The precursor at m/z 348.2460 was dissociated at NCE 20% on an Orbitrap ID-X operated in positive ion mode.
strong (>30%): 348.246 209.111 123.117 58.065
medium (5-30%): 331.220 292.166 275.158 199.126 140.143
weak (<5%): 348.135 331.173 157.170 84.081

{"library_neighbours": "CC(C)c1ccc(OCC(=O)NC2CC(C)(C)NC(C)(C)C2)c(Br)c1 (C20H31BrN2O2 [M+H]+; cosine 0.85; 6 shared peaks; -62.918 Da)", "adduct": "[M+H]+", "candidate_formulas": "C17H31F2N3O2 (+0.8 ppm), C19H35ClFNO (-1.1 ppm), C20H33N3S (-2.3 ppm); 7 CHNOPSFCl formulas within 5 ppm", "formula": "C20H33N3S", "precursor_ion": "C20H34N3S+", "fragments": "209.111 C11H17N2S+, 123.117 C9H15+, 58.065 C3H8N+", "smiles": "CCCCc1ccc(NC(=S)NC2CC(C)(C)NC(C)(C)C2)cc1"}
